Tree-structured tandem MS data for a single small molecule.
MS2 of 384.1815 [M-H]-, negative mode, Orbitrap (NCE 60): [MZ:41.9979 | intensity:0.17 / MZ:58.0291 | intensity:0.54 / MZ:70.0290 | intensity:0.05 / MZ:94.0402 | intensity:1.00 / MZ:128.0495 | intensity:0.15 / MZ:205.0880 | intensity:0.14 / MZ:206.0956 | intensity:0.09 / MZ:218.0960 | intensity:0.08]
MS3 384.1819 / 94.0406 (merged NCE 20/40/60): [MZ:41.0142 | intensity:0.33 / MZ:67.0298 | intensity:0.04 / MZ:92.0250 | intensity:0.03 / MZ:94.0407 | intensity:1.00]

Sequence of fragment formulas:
C23H22N5O-, minus C19H18N2O gives C4H4N3-
1. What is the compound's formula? C23H23N5O
2. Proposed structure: O=C(CCNc1ncccn1)NCC(c1ccccc1)c1c[nH]c2ccccc12
